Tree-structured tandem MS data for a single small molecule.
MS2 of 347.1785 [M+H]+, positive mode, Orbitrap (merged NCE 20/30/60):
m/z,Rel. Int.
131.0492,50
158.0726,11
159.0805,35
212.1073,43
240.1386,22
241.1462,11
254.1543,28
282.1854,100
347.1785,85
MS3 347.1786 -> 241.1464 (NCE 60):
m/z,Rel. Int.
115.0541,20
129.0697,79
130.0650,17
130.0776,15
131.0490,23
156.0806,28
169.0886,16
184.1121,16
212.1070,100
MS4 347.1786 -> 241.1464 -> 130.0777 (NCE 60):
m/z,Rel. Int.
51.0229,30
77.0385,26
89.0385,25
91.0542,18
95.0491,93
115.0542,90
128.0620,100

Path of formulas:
C19H27N2O2S+ -(C3H8NOS)-> C16H19NO+ -(C6H9NO)-> C10H10+
Chemical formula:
C19H26N2O2S
Compound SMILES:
N=S1(=O)CCCC2(CCCN2C(=O)c2cccc(C3CCC3)c2)C1
